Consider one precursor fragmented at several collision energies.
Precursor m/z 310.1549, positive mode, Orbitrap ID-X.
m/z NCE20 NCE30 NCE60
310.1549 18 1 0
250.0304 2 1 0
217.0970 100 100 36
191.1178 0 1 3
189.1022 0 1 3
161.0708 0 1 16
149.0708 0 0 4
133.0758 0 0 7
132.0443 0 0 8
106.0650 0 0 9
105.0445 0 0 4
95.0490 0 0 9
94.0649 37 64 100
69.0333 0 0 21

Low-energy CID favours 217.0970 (C12H13N2O2+), whereas high-energy CID favours 94.0649 (C6H8N+).
What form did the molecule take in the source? [M+H]+
Annotated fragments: 217.0970 C12H13N2O2+; 161.0708 C9H9N2O+; 94.0649 C6H8N+; 69.0333 C4H5O+
Formula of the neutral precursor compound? C18H19N3O2
Give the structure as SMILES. Cc1ccc(NC(=O)Nc2ccccc2)cc1N1CCCC1=O
